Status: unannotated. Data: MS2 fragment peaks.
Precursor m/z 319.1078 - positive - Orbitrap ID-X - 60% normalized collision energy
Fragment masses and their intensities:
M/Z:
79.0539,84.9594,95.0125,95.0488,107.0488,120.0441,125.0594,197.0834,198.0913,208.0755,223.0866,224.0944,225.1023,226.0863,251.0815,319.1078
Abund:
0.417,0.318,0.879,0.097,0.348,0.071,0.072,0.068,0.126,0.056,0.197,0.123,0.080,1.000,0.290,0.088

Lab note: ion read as [M+H]+, so M = 319.1078 - 1.0073 = 318.1005 Da.
Of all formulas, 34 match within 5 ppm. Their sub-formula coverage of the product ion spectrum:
C10H16FN6O3P -0.1 ppm, 92%
C19H14N2O3 +0.3 ppm, 92%
C9H12F2N8O3 +1.5 ppm, 92%
C11H18N4O5S +2.3 ppm, 92%
C13H15N6O2P +3.5 ppm, 92%
Rather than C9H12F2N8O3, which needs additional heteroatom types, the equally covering C19H14N2O3 is selected (+0.3 ppm, RDBE 14).
Main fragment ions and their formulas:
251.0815 C15H11N2O2+, loss of C4H4O
225.1023 C14H13N2O+, loss of C5H2O2
224.0944 C14H12N2O+, loss of C5H3O2
223.0866 C14H11N2O+, loss of C5H4O2
208.0755 C14H10NO+, loss of C5H5NO2
120.0441 C7H6NO+, loss of C12H9NO2
95.0125 C5H3O2+, loss of C14H12N2O
79.0539 C6H7+, loss of C13H8N2O3
Parts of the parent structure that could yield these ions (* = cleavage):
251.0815 *C(=O)Nc1ccc(-c2nc3ccc(C)cc3o2)cc1
225.1023 *Nc1ccc(-c2nc3ccc(C)cc3o2)cc1
224.0944 *Nc1ccc(-c2nc3ccc(C)cc3o2)cc1
223.0866 *Nc1ccc(-c2nc3ccc(C)cc3o2)cc1
Identified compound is N-[4-(6-methyl-1,3-benzoxazol-2-yl)phenyl]-2-furamide; C19H14N2O3; Cc1ccc2nc(-c3ccc(NC(=O)c4ccco4)cc3)oc2c1
